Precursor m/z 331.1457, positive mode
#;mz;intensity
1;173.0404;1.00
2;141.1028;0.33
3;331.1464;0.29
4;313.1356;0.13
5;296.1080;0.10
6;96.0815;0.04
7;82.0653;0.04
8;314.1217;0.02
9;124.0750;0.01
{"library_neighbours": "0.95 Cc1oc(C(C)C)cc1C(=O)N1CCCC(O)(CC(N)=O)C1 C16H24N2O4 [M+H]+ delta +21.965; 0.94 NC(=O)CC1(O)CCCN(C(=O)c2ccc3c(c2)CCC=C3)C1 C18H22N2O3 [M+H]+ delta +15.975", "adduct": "[M+H]+", "formula": "C18H19FN2O3", "neutral_losses": "H2O (water) to 313.1356", "smiles": "NC(=O)CC1(O)CCCN(C(=O)c2ccc(F)c3ccccc23)C1", "instrument": "Bruker timsTOF Pro 2", "collision_energy": "20 eV", "ccs": "173.4"}
